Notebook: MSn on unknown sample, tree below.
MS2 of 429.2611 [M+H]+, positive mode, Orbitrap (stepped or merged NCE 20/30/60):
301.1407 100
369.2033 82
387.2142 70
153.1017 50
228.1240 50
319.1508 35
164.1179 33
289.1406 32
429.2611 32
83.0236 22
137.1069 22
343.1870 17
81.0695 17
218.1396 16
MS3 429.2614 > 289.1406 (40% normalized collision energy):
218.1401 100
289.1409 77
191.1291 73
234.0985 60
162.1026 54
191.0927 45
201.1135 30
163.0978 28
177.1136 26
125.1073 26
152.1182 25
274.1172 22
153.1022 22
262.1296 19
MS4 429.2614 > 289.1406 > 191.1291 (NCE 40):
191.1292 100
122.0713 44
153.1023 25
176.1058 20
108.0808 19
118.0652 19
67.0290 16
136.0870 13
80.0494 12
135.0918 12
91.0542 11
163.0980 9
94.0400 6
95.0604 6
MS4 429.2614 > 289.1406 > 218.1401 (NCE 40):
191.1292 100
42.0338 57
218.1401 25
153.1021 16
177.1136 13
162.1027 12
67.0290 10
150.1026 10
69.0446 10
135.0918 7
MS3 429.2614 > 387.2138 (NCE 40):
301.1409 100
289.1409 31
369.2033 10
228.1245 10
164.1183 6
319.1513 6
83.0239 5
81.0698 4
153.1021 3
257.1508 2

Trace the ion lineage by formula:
C22H33N6O3+ -(C9H16O)-> C13H17N6O2+
C22H33N6O3+ -(C3H6)-> C19H27N6O3+
Q: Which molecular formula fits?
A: C22H32N6O3
Q: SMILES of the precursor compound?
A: CCc1cc(CC)n(-c2nc3c(c(=O)n(CC(=O)C(C)(C)C)c(=O)n3C)n2C(C)C)n1
